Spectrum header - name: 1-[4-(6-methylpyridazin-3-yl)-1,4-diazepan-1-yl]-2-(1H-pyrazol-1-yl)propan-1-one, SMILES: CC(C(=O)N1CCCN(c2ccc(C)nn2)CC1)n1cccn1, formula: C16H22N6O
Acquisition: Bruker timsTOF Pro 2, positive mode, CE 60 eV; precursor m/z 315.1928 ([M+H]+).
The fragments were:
95.061 100%
122.072 66%
150.103 38%
136.087 26%
148.088 13%
110.072 8%
134.072 7%
93.045 7%
176.119 5%
109.076 4%
78.034 3%
94.053 3%
107.061 3%
193.145 3%
121.077 3%
162.104 3%
Collision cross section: 164.2
